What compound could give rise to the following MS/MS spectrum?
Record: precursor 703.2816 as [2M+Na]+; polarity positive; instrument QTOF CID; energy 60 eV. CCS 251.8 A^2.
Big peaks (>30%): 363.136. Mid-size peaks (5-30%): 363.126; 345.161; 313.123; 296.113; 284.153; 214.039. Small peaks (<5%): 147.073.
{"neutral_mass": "340.1457", "formula": "C16H24N2O4S", "smiles": "CC1(C)C2CCC1(C)C(NC(=O)c1coc(CS(C)(=O)=O)n1)C2"}
